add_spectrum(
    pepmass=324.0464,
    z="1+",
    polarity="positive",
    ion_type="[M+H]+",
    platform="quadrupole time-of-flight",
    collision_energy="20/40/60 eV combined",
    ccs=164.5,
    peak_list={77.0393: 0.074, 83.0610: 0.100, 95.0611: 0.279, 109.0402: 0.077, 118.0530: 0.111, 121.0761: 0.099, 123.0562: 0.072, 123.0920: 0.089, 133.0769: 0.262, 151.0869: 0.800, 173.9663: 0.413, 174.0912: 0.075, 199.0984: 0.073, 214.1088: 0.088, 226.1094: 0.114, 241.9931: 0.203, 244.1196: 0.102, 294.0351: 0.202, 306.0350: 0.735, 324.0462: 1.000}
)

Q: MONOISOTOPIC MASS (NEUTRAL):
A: 323.0382
Q: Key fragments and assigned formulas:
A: 306.0350 C12H13BrN5+, 173.9663 C4H5BrN3+, 151.0869 C8H11N2O+, 133.0769 C8H9N2+, 95.0611 C5H7N2+
Q: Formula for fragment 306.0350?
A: C12H13BrN5+
Q: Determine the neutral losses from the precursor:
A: H2O (water) to 306.0350
Q: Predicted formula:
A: C12H14BrN5O
Q: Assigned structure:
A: Cn1nccc1C1OCCC1Nc1ncncc1Br
Q: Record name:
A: 5-bromo-N-[(2S,3S)-2-(1-methyl-1H-pyrazol-5-yl)oxolan-3-yl]pyrimidin-4-amine
